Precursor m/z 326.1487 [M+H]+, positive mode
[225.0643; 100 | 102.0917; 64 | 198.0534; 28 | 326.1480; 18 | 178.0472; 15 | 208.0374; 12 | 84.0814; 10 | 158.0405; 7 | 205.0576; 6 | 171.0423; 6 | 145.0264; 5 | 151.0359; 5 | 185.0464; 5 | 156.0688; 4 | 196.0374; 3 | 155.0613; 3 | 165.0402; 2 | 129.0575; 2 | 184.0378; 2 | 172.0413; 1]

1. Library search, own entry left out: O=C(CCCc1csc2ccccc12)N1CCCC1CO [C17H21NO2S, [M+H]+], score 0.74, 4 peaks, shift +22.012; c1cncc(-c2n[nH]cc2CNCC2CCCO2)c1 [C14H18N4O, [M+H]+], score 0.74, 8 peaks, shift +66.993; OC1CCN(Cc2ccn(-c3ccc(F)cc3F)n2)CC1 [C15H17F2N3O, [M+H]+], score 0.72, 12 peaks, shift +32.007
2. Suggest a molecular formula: C16H18F3N3O
3. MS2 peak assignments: 225.0643 C11H8F3N2+, 208.0374 C11H5F3N+, 205.0576 C11H7F2N2+, 156.0688 C10H8N2+, 145.0264 C7H4F3+, 102.0917 C5H12NO+, 84.0814 C5H10N+
4. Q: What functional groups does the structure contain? alcohol; secondary amine; benzene ring; pyrazole; trifluoromethyl
5. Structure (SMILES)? OC1CCC(NCc2c[nH]nc2-c2ccc(C(F)(F)F)cc2)C1
6. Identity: (1R,3S)-3-[({3-[4-(trifluoromethyl)phenyl]-1H-pyrazol-4-yl}methyl)amino]cyclopentan-1-ol
7. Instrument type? Bruker timsTOF Pro 2
8. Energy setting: stepped 20/40/60 eV
